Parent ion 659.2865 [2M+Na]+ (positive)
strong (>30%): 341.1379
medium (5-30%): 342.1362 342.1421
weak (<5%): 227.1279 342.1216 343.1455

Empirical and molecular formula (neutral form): C19H18N4O. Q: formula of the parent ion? C38H36N8NaO2+. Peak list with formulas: 341.1379 C19H18N4NaO+. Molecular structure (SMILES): Cc1nnc(-c2ccc(C(=O)NC3(c4ccccc4)CC3)cc2)[nH]1. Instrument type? Bruker timsTOF Pro 2. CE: 40 eV. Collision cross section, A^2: 268.7.
